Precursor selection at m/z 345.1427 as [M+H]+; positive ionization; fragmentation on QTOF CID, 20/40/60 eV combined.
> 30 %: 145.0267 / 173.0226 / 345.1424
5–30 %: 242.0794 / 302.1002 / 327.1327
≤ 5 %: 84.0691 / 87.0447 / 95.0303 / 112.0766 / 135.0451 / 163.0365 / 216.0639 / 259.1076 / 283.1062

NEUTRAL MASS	344.1348
FORMULA	C16H19F3N2O3
RDBE	7
GROUPS	carboxylic acid, amide, tertiary amine, benzene ring, piperazine, trifluoromethyl
SMILES	O=C(O)CCCN1CCN(C(=O)c2ccc(C(F)(F)F)cc2)CC1
NAME	4-{4-[4-(trifluoromethyl)benzoyl]piperazin-1-yl}butanoic acid
